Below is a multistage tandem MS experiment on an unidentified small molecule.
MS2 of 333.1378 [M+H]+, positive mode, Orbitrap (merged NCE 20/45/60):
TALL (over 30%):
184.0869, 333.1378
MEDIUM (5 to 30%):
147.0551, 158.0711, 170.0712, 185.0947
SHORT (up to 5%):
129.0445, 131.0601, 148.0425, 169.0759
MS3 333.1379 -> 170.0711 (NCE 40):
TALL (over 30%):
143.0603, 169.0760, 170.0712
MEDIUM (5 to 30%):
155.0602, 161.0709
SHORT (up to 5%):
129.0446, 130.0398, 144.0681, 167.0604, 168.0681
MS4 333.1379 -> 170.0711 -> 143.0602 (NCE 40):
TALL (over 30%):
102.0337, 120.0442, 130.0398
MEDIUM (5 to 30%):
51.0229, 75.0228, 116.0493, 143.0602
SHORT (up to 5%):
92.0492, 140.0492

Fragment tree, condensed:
C16H21N4O2S+ -(C6H13NO2S)-> C10H8N3+ -(CHN)-> C9H7N2+
{"formula": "C16H20N4O2S", "smiles": "CN(CC1CN(c2cnc3ccccc3n2)C1)S(=O)(=O)C1CC1"}
